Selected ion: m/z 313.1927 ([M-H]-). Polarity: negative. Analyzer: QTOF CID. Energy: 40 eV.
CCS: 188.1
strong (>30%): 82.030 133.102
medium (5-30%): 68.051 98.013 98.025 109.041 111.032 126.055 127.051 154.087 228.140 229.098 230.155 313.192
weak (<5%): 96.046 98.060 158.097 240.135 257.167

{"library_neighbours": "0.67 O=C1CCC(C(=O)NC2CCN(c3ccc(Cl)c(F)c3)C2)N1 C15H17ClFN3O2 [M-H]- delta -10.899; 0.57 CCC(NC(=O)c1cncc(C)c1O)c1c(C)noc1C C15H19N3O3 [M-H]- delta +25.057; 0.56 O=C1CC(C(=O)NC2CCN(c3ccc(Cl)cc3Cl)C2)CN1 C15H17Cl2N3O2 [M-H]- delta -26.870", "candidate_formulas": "C19H26N2O2 (+1.7 ppm), C16H27FN2O3 (-1.9 ppm), C16H30ClF3 (+3.7 ppm), C14H27ClN6 (+4.5 ppm); 18 CHNOPSFCl formulas within 10 ppm", "formula": "C19H26N2O2", "fragments": "133.102 C10H13-, 126.055 C6H8NO2-, 82.030 C4H4NO-", "smiles": "C(NC(=O)C1CCC(=O)N1)(c1ccc(CC(C)C)cc1)C1CC1"}
